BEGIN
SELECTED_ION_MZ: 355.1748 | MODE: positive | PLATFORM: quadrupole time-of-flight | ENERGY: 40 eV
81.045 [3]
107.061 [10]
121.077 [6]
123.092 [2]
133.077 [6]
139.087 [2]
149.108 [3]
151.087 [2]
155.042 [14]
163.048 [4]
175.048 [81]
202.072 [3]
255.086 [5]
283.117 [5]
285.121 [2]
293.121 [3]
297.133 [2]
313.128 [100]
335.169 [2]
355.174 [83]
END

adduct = [M+H]+
precursor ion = C17H22F3N4O+
fragments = 313.128 C14H16F3N4O+; 175.048 C7H6F3N2+; 155.042 C7H5F2N2+
formula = C17H21F3N4O
smiles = CC(C)n1cc(C2CN(c3ccnc(C(F)(F)F)c3)CC2CO)cn1
